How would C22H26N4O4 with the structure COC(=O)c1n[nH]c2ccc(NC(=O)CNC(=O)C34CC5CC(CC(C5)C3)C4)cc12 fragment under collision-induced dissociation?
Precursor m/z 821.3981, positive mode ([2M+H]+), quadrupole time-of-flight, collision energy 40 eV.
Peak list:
S (> 30 %): [192.0777 220.1337]
M (5–30 %): [160.0511]
W (≤ 5 %): [135.1169]
CCS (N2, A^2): 283.9
